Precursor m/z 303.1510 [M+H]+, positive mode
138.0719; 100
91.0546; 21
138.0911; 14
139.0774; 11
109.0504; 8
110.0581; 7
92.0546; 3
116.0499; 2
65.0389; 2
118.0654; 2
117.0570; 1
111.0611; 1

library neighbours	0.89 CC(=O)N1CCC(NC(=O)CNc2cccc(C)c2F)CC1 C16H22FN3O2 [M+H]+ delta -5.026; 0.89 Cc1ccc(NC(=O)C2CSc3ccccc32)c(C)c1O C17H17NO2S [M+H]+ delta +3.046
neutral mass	302.1431
formula	C17H19FN2O2
smiles	O(CC)c1ccccc1NC(=O)CNc1ccc(C)cc1F
instrument	Bruker timsTOF Pro 2
collision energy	stepped 20/40/60 eV
ccs	172.7
